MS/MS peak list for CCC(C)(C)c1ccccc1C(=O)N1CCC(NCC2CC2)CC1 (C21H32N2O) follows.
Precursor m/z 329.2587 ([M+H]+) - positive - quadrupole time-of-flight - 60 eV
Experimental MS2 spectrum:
#M/Z  INTENSITY
91.0550  7
105.0703  3
115.0547  11
117.0707  4
127.0548  2
128.0628  7
129.0704  15
131.0861  2
133.0654  4
141.0705  35
142.0782  100
157.1017  9
